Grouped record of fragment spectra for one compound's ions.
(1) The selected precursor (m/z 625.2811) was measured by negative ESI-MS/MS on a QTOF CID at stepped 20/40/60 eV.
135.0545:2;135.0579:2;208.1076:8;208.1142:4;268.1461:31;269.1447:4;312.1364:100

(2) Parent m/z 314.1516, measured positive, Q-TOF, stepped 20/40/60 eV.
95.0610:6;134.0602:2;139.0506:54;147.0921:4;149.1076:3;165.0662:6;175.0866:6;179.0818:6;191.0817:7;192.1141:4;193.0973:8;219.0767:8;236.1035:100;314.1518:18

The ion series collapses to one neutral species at 313.1442 from 625.2811 as [2M-H]-; 313.1443 from 314.1516 as [M+H]+.
What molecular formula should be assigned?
C14H20FN3O4
Annotated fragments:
from the [2M-H]- precursor, 312.1364 C14H19FN3O4-; 208.1076 C10H14N3O2-
Output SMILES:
Cn1nc(C2CCCN(C(=O)OCCCF)C2)cc1C(=O)O
